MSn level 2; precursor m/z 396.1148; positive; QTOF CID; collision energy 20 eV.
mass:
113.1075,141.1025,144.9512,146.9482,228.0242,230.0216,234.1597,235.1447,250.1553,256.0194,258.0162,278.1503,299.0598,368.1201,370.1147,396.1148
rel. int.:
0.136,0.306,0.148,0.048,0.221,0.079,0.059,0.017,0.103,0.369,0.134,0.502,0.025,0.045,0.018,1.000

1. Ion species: [M+H]+
2. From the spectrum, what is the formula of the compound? C18H22ClN3O3S
3. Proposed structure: O=C(c1ccc(Cl)s1)N1CCC(C(=O)N2CCN(C3CC3)C(=O)C2)CC1
